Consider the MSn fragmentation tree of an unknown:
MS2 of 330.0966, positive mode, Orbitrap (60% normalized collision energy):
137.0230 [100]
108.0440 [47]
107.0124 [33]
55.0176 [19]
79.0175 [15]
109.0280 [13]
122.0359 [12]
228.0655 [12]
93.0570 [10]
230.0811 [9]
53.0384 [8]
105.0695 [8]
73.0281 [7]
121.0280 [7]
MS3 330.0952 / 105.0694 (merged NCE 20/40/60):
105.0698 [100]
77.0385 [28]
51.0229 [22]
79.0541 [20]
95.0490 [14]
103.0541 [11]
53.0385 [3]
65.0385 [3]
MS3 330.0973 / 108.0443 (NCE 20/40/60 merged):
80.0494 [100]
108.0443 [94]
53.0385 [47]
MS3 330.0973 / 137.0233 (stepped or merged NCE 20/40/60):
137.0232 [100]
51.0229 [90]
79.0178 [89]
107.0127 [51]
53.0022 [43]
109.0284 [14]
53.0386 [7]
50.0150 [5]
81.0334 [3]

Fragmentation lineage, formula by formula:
C17H16NO6+, minus C11H10O5 gives C6H6NO+
C17H16NO6+, minus C10H11NO3 gives C7H5O3+
ADDUCT	[M+H]+
FORMULA	C17H15NO6
SMILES	c1(Oc2ccc(NC(=O)CCC(=O)O)cc2)ccc2c(c1)OCO2
NAME	4-[4-(1,3-benzodioxol-5-yloxy)anilino]-4-oxobutanoic acid
